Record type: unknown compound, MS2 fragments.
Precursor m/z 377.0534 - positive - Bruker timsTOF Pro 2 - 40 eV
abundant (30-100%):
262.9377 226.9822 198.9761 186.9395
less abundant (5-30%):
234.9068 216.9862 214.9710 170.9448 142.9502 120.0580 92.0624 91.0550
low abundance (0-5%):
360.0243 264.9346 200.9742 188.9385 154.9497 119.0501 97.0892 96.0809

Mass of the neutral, [M+H]+ basis: 377.0534 - 1.0073 = 376.0461 Da
The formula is C14H21BrN2O3S (+1.3 ppm, RDBE 5).
Annotated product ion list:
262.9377 C8H8BrO3S+, loss of C6H14N2
234.9068 C6H4BrO3S+, loss of C8H18N2
198.9761 C8H8BrO+, loss of C6H14N2O2S
170.9448 C6H4BrO+, loss of C8H18N2O2S
154.9497 C6H4Br+, loss of C8H18N2O3S
142.9502 C5H4Br+, loss of C9H18N2O3S
120.0580 C8H8O+, loss of C6H14BrN2O2S
92.0624 C7H8+, loss of C7H14BrN2O3S
91.0550 C7H7+, loss of C7H15BrN2O3S
Portions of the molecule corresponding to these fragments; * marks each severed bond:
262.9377 *S(=O)(=O)c1ccc(OCC)c(Br)c1
234.9068 *Oc1ccc(S(*)(=O)=O)cc1Br
198.9761 *c1ccc(OCC)c(Br)c1
170.9448 *Oc1ccc(*)cc1Br
Final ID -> CCOc1ccc(S(=O)(=O)N2CCC(N)CC2C)cc1Br | C14H21BrN2O3S
